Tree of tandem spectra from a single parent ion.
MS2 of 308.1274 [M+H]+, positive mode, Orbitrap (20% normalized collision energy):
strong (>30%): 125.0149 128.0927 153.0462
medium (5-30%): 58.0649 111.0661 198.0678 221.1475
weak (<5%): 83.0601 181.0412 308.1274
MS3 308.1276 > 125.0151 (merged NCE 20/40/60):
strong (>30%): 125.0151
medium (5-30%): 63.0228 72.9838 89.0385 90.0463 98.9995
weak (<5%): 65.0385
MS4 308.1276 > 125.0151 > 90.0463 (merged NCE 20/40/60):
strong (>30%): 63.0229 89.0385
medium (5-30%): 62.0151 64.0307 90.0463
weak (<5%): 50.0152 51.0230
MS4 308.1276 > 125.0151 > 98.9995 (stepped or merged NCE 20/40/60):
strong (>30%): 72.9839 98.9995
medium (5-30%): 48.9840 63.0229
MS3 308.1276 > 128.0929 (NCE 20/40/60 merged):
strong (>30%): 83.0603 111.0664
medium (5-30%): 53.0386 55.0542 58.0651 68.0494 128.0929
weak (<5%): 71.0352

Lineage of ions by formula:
C14H19ClN5O+ -(C7H13N5O)-> C7H6Cl+ -(Cl)-> C7H6+
C14H19ClN5O+ -(C7H13N5O)-> C7H6Cl+ -(C2H2)-> C5H4Cl+
C14H19ClN5O+ -(C10H9ClO)-> C4H10N5+
1. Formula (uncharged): C14H18ClN5O
2. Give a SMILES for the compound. CC(Cc1ccccc1Cl)C(=O)NC(C)(C)c1nn[nH]n1
